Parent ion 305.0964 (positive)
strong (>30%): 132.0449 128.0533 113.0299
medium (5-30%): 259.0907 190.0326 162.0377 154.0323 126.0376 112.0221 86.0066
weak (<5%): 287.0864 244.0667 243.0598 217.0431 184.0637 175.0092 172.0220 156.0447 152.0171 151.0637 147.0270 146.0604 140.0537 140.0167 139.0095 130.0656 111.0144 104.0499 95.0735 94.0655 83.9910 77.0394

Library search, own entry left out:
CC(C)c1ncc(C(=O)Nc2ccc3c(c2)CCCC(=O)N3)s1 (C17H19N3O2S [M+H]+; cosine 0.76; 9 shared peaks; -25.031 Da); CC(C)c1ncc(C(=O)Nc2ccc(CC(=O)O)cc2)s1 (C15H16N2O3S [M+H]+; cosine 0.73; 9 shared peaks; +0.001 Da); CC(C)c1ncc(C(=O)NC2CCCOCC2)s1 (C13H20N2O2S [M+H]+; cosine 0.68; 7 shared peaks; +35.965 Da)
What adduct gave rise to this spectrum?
[M+H]+
Formulas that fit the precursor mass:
C12H17FN2O4S (-0.6 ppm), C15H16N2O3S (+3.2 ppm), C10H20ClF2N2O2P (-9.1 ppm); 60 CHNOPSFCl formulas within 10 ppm
What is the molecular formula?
C15H16N2O3S
Main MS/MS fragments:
132.0449 C8H6NO+, 128.0533 C6H10NS+, 113.0299 C5H7NS+
Write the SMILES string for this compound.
CC(C)c1ncc(C(=O)Nc2cccc(CC(=O)O)c2)s1
Name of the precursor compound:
2-{3-[2-(propan-2-yl)-1,3-thiazole-5-amido]phenyl}acetic acid
Instrument:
Bruker timsTOF Pro 2
Collision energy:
40 eV
CCS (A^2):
167.5
